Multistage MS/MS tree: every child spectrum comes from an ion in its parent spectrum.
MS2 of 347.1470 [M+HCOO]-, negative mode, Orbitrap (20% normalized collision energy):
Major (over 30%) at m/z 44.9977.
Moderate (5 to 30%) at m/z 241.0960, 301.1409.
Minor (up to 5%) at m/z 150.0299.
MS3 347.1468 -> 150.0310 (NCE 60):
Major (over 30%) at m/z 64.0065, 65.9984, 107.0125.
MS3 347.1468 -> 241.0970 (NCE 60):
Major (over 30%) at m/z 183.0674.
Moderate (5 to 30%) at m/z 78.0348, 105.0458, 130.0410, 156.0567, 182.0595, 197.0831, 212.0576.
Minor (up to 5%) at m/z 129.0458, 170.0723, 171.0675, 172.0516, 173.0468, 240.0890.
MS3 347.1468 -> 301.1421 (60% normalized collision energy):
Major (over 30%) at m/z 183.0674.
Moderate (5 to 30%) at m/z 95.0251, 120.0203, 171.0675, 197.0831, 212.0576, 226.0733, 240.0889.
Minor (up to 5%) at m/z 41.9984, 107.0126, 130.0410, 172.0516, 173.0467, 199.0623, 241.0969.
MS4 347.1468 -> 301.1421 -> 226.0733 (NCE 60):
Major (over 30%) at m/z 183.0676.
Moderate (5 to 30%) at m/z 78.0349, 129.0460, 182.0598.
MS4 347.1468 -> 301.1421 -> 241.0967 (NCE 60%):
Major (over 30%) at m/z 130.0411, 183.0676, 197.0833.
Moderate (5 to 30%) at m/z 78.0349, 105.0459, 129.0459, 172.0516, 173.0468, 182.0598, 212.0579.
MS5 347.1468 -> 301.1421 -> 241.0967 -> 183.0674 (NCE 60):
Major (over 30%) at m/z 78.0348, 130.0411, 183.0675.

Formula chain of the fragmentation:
C15H19N6O4- -(C3H8NO3)-> C12H11N5O-
C15H19N6O4- -(CH2O2)-> C14H17N6O2- -(C3H9NO)-> C11H8N5O-
C15H19N6O4- -(CH2O2)-> C14H17N6O2- -(C2H6NO)-> C12H11N5O-
- Neutral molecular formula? C14H18N6O2
- Structural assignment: CCn1nccc1CN(CCO)c1ncnc2onc(C)c12
